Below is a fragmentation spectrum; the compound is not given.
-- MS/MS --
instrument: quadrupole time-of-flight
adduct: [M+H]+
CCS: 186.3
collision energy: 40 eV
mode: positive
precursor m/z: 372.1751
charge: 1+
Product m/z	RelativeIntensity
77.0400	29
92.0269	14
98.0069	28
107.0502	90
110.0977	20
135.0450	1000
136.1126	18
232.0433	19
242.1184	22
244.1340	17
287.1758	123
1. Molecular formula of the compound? C20H25N3O2S
2. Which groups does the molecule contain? amide, methoxy, tertiary amine, benzene ring, piperidine, thiazole
3. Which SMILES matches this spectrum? COc1cccc(C(=O)N2CCC3(CC2)CC3N(C)Cc2nccs2)c1
